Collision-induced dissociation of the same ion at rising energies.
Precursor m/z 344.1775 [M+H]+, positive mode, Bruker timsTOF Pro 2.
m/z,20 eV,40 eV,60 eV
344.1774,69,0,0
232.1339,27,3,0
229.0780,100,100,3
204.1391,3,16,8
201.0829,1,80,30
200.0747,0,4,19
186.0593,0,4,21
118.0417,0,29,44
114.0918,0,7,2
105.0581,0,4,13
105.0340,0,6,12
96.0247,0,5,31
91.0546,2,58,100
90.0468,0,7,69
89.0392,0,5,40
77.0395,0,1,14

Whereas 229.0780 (C13H10FN2O+) is the most intense fragment under gentle conditions, 91.0546 (C7H7+) prevails under harsh ones.
Main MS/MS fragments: 232.1339 C14H18NO2+; 229.0780 C13H10FN2O+; 201.0829 C12H10FN2+; 200.0747 C12H9FN2+; 105.0340 C7H5O+; 96.0247 C5H3FN+; 91.0546 C7H7+
Which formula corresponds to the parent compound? C19H22FN3O2
Inferred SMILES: CC1CN(C(=O)c2ccc(CNc3ccc(F)cn3)cc2)CC(C)O1
